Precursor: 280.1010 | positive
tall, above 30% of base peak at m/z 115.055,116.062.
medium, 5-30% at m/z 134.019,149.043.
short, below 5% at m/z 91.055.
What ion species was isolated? [M+H]+
Formulas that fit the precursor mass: C12H11F2N5O (+2.0 ppm), C14H17NO3S (+2.9 ppm), C7H17F3N3O3P (-8.0 ppm), C7H14FN7O2S (+8.4 ppm); 24 CHNOPSFCl formulas within 10 ppm
What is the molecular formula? C14H17NO3S
Label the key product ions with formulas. 149.043 C9H9S+; 134.019 C8H6S+; 116.062 C9H8+; 115.055 C9H7+; 91.055 C7H7+
Structurally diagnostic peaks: 91.055 = benzyl/tropylium
Putative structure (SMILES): CC(C(=O)O)N(C)C(=O)C1SCCc2ccccc21
Which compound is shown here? 2-[1-(3,4-dihydro-1H-2-benzothiopyran-1-yl)-N-methylformamido]propanoic acid
Which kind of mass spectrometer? Bruker timsTOF Pro 2
Energy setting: 60 eV
CCS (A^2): 159.1
